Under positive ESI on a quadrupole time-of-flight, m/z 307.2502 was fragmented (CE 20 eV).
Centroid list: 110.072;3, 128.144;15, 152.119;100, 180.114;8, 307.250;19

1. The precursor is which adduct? [M+H]+
2. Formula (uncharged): C17H30N4O
3. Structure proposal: CCN(C(=O)C(C)Nc1ccn(C(C)C)n1)C1CCCCC1
4. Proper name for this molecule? N-cyclohexyl-N-ethyl-2-{[1-(propan-2-yl)-1H-pyrazol-3-yl]amino}propanamide
